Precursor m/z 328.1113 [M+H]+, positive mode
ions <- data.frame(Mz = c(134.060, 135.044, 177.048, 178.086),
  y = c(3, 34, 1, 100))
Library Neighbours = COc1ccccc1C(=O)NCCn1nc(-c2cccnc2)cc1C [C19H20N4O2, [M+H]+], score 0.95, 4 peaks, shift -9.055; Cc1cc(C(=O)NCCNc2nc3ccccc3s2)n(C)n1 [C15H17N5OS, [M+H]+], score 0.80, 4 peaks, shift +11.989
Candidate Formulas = C17H17N3O2S (-0.4 ppm), C11H20Cl2FN5O (+3.5 ppm), C14H18FN3O3S (-3.9 ppm), C18H18NO3P (+4.9 ppm); 29 CHNOPSFCl formulas within 5 ppm
Formula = C17H17N3O2S
Diagnostic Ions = 135.044 = methylenedioxybenzyl or methoxybenzoyl
Groups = amide; methoxy; benzene ring; thiophene; pyrazole
Smiles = COc1ccccc1C(=O)NCCn1ccc(-c2cccs2)n1
Instrument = Orbitrap ID-X
Collision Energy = 30% (normalized)
